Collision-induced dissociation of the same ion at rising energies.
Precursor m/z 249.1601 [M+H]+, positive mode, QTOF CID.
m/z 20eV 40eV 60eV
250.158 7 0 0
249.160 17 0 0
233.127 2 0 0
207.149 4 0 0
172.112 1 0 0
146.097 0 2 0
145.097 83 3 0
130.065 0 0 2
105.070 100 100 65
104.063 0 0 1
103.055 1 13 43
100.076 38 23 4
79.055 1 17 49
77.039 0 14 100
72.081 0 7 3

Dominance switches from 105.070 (C8H9+) to 77.039 (C6H5+) across the collision energy range.
{"formula": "C14H20N2O2", "smiles": "CC1CN(C(C)c2ccccc2)CC(C(N)=O)O1", "name": "(6R)-6-methyl-4-(1-phenylethyl)morpholine-2-carboxamide"}
